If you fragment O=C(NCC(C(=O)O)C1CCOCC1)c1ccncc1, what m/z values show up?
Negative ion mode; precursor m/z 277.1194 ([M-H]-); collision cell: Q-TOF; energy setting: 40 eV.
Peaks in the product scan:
143.0707 7 C7H11O3-
121.0403 100 C6H5N2O-
78.0356 10 C5H4N-
CCS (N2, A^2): 166.8
